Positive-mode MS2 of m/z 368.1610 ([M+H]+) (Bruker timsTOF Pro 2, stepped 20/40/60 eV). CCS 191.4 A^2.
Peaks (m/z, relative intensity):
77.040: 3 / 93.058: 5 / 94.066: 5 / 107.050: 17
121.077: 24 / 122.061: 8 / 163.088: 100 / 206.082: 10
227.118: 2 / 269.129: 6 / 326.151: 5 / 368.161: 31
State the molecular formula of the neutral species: C20H21N3O4
Does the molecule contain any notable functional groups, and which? amide; lactam; phenol; benzene ring
Connectivity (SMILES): CC(=O)Nc1ccc(N2CC(C(=O)NCc3cccc(O)c3)CC2=O)cc1
